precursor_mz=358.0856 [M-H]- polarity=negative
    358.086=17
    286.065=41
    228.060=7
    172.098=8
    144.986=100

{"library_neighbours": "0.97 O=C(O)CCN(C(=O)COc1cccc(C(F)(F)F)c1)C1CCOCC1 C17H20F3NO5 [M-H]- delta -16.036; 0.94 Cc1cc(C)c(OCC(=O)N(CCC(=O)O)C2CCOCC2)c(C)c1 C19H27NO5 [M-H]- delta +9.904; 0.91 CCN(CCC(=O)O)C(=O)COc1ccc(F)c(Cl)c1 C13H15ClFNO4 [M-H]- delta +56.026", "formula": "C16H19ClFNO5", "smiles": "O=C(O)CCN(C(=O)COc1ccc(F)c(Cl)c1)C1CCOCC1", "name": "3-[2-(3-chloro-4-fluorophenoxy)-N-(oxan-4-yl)acetamido]propanoic acid", "instrument": "Bruker timsTOF Pro 2", "collision_energy": "20 eV", "ccs": "193.2"}
